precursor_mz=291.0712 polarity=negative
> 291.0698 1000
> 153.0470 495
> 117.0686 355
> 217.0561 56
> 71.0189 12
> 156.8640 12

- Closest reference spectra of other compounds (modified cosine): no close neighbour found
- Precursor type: [M-H]-
- Candidate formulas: C11H15F2N2O3P (-1.2 ppm), C15H14ClFN2O (+2.1 ppm), C10H14ClF5N2 (+6.5 ppm), C16H17FS2 (+9.9 ppm); 46 CHNOPSFCl formulas within 10 ppm
- Formula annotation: C15H14ClFN2O
- What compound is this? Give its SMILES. c1(F)cnccc1NC(=O)C(C)(C)c1ccc(Cl)cc1
- MS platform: Bruker timsTOF Pro 2
- Collision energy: 20/40/60 eV combined
- CCS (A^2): 167.2
